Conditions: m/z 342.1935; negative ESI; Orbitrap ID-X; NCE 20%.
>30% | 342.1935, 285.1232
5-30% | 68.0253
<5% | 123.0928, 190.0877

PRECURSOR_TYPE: [M-H]-. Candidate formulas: C18H25N5O2 (-0.1 ppm), C9H27FN9O2P (-0.5 ppm), C17H29NO6 (+3.8 ppm), C15H31F2NO3S (+4.4 ppm); 15 CHNOPSFCl formulas within 5 ppm. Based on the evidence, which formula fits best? C18H25N5O2. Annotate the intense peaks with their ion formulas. 285.1232 C14H15N5O2-; 123.0928 C7H11N2-; 68.0253 C2H2N3-. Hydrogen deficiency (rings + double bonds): 9. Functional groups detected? urea, benzene ring, piperidine. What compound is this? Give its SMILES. CCCCOc1ccc(NC(=O)N2CCC(n3ccnn3)CC2)cc1.
